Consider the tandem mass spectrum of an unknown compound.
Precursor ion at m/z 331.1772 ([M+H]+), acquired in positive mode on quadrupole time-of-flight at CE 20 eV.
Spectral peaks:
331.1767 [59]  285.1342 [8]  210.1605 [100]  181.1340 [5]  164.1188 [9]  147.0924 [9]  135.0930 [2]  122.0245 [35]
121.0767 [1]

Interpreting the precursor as [M+H]+ gives M = 331.1772 - 1.0073, i.e. 330.1699 Da.
How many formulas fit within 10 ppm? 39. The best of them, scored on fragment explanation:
C14H23FN4O4 -1.2 ppm, 100%
C17H22N4O3 +2.2 ppm, 100%
C12H23ClN8O +4.8 ppm, 100%
C11H23N8O2P +5.3 ppm, 100%
C10H19FN10O2 +6.9 ppm, 100%
Fragment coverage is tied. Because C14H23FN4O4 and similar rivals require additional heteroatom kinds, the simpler C17H22N4O3 is chosen (+2.2 ppm; RDBE 9).
Fragment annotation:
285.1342 C15H17N4O2+, loss of ethanol (C2H6O)
210.1605 C11H20N3O+, loss of C6H3NO2
181.1340 C10H17N2O+, loss of C7H6N2O2
164.1188 C9H14N3+, loss of C8H9NO3
147.0924 C9H11N2+, loss of C8H12N2O3
122.0245 C6H4NO2+, loss of C11H19N3O
Bond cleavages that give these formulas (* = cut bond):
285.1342 *CC1CN(C(=O)c2ccc(O)nc2)CC1c1cnn(C)c1
210.1605 *N1CC(COCC)C(c2cnn(C)c2)C1
164.1188 *CC1CN(*)CC1c1cnn(C)c1
122.0245 *C(=O)c1ccc(O)nc1
Identified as CCOCC1CN(C(=O)c2ccc(O)nc2)CC1c1cnn(C)c1 (molecular formula C17H22N4O3).
